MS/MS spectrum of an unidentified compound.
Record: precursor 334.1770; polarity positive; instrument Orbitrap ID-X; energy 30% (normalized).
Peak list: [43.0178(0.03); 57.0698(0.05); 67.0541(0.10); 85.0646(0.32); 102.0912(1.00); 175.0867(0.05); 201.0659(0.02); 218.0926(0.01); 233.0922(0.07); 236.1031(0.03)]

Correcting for [M+H]+, the parent compound comes out at 334.1770 - 1.0073 = 333.1697 Da.
17 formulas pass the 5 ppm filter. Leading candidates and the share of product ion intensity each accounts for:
C10H23N9O2S +0.5 ppm, 97%
C17H23N3O4 +2.6 ppm, 100%
C15H25F2N3OS +3.3 ppm, 96%
Taking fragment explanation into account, C17H23N3O4 ranks highest (+2.6 ppm; RDBE 8).
Sub-formulas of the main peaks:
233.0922 C12H13N2O3+, loss of C5H11NO
175.0867 C10H11N2O+, loss of C7H13NO3
102.0912 C5H12NO+, loss of C12H12N2O3
85.0646 C5H9O+, loss of C12H15N3O3
67.0541 C5H7+, loss of C12H17N3O4
57.0698 C4H9+, loss of C13H15N3O4; butyl cation
Product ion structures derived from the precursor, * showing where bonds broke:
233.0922 *C(=O)Nc1ccc2c(c1)CN(C(=O)OC)CC2
102.0912 *NC1CCOCC1
85.0646 *C1CCOCC1
Confirmed: COC(=O)N1CCc2ccc(NC(=O)NC3CCOCC3)cc2C1 (C17H23N3O4).
